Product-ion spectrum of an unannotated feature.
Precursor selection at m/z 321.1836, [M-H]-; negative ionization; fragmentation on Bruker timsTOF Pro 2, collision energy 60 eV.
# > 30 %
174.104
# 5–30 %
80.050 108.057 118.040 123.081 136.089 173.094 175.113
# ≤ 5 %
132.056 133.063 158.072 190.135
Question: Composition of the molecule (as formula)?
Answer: C18H22N6
Question: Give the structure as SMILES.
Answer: CC(C)c1n[nH]c(C2CN(c3cnccc3C#N)CC2C2CC2)n1
